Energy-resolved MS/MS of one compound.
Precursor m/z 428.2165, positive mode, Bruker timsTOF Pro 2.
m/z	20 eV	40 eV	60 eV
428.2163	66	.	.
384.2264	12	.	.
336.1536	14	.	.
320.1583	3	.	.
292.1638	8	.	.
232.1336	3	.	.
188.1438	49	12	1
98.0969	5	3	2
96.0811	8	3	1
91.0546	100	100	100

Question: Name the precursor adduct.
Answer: [M+H]+
Question: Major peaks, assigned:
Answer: 384.2264 C20H29F3N3O+, 336.1536 C14H21F3N3O3+, 188.1438 C13H18N+, 91.0546 C7H7+
Question: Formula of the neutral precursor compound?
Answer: C21H28F3N3O3
Question: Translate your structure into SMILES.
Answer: O=C(CC(F)(F)F)N1CCN(CC2CCN(C(=O)OCc3ccccc3)CC2)CC1
